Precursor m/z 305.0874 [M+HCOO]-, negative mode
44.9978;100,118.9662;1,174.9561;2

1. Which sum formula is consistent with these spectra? C10H11F3N4O
2. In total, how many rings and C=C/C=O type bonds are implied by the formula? 6
3. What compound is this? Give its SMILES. FC(F)(F)c1nnc2n1CCN(C(=O)C1CC1)C2
4. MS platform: Orbitrap ID-X
5. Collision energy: NCE 15/20/60 merged
